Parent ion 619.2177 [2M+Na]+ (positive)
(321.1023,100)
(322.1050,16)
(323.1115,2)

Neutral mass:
298.1129
What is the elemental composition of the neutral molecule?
C14H16F2N2O3
Instrument:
Bruker timsTOF Pro 2
Which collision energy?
20/40/60 eV combined
CCS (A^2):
228.9
